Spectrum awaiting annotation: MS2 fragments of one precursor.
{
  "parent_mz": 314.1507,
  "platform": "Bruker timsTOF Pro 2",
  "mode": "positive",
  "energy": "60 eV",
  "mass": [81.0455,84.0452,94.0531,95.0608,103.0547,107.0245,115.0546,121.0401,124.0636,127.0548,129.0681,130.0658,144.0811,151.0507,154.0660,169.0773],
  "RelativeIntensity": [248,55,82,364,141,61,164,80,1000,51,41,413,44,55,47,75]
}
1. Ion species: [M+H]+
2. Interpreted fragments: 130.0658 C9H8N+; 124.0636 C6H8N2O+; 115.0546 C9H7+; 95.0608 C5H7N2+; 81.0455 C4H5N2+
3. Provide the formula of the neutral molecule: C17H19N3O3
4. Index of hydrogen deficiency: 10
5. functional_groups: amide; methoxy; benzene ring; imidazole
6. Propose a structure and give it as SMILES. C1OCCn2c(C(=O)NC3Cc4ccccc4C3OC)cnc21
7. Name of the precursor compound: rac-N-[(1R,2S)-1-methoxy-2,3-dihydro-1H-inden-2-yl]-5H,6H,8H-imidazo[2,1-c][1,4]oxazine-3-carboxamide
